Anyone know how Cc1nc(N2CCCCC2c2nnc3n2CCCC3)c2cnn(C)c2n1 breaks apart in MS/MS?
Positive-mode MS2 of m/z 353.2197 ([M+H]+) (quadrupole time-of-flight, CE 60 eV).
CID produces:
82.0407: 4 / 83.0483: 2 / 120.0563: 3 / 124.0874: 23 / 134.0712: 2 / 147.0669: 49 / 148.0764: 6 / 149.0850: 3 / 161.0842: 3 / 175.0982: 3 / 176.0938: 4 / 187.0853: 2 / 188.0935: 3 / 202.1091: 100 / 230.1406: 19
